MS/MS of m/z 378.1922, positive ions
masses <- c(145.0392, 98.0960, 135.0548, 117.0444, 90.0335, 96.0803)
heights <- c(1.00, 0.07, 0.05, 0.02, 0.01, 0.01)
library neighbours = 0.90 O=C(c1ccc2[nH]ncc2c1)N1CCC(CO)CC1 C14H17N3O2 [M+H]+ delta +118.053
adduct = [M+H]+
formula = C21H23N5O2
fragments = 145.0392 C8H5N2O+, 135.0548 C7H7N2O+, 98.0960 C6H12N+
rdbe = 13
smiles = O=C(c1ccc2nc[nH]c2c1)N1CCC(Cn2nc3c(cc2=O)CCC3)CC1
instrument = Orbitrap ID-X
collision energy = NCE 60
